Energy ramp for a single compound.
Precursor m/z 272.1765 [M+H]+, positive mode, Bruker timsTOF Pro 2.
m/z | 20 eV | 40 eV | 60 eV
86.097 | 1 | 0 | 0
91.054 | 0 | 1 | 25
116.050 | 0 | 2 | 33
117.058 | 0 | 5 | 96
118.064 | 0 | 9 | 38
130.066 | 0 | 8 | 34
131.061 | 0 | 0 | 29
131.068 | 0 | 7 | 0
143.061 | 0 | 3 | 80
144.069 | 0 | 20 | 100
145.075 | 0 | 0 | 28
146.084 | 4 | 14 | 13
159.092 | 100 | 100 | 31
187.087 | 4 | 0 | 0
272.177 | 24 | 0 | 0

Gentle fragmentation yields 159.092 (C10H11N2+) as the main ion, while stronger fragmentation makes 144.069 (C9H8N2+) the main ion.
Assign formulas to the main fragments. 159.092 C10H11N2+; 146.084 C9H10N2+; 144.069 C9H8N2+; 143.061 C9H7N2+; 131.061 C8H7N2+; 130.066 C9H8N+; 117.058 C8H7N+; 116.050 C8H6N+
Formula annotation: C16H21N3O
Please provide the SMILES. CN(CC(=O)N1CCCCC1)c1cccc2cc[nH]c12
